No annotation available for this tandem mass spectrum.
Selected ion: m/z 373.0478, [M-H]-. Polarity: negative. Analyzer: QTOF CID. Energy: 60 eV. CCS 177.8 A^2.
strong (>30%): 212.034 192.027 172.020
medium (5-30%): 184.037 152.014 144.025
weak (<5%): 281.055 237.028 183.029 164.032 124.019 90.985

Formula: C15H13F3N2O4S. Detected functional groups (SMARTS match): amide, sulfone, benzene ring, pyridine, trifluoromethyl. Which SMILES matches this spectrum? c1(C(F)(F)F)cccc2cc(C(=O)N3CCS(=O)(=O)CC3)c(=O)[nH]c12.
